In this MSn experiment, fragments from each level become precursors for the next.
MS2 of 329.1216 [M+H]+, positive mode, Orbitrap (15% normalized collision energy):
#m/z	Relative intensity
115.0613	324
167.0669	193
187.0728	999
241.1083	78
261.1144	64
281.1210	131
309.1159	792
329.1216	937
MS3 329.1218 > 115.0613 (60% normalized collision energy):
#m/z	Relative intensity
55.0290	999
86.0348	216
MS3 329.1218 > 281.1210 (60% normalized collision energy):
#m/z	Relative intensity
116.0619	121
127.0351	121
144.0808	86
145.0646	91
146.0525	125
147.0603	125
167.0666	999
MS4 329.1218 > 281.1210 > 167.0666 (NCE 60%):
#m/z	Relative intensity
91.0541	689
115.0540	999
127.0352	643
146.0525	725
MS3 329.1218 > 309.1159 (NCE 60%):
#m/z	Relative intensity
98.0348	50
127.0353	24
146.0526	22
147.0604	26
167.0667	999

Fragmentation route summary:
C14H16F3N4O2+ -(C11H9F3O)-> C3H7N4O+
C14H16F3N4O2+ -(CHFO)-> C13H15F2N4O+ -(C3H6N4O)-> C10H9F2+
C14H16F3N4O2+ -(FH)-> C14H15F2N4O2+
{"formula": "C14H15F3N4O2", "smiles": "c1(C(F)(F)F)cccc(C(C)(C)C(=O)NCc2n[nH]c(=O)[nH]2)c1"}
